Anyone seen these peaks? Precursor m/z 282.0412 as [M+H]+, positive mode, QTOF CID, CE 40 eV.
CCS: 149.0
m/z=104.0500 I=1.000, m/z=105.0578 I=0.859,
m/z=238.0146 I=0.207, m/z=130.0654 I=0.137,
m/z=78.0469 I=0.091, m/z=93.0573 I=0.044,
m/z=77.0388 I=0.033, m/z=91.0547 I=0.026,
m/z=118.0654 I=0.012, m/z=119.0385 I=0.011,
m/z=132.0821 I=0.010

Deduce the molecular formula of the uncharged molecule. C10H10F3NO3S
Label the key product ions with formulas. 238.0146 C8H7F3NO2S+, 130.0654 C9H8N+, 105.0578 C7H7N+, 104.0500 C7H6N+, 78.0469 C6H6+
Structure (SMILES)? c1ccc(N2CC(O)C2)c(S(=O)(=O)C(F)(F)F)c1
